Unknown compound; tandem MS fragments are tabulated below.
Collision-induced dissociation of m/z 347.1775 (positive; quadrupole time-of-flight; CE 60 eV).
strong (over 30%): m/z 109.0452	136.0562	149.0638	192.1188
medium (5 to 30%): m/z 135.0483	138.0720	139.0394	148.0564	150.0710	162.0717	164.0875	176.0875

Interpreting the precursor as [M+H]+ gives M = 347.1775 - 1.0073, i.e. 346.1702 Da.
formula_candidates=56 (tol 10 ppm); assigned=C19H23FN2O3; error=+2.8 ppm; rdbe=9
With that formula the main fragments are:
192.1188 C12H15FN+, loss of C7H9NO3
164.0875 C10H11FN+, loss of C9H13NO3
149.0638 C9H8FN+, loss of C10H16NO3
136.0562 C8H7FN+, loss of C11H17NO3
109.0452 C7H6F+, loss of C12H18N2O3; fluorobenzyl
Substructure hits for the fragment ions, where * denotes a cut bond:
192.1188 *C1CCCN(c2ccc(F)cc2C)C1
109.0452 *c1ccc(F)cc1C
These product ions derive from c1cc(N2CCCC(NC(=O)c3oc(CO)cc3C)C2)c(C)cc1F, molecular formula C19H23FN2O3.
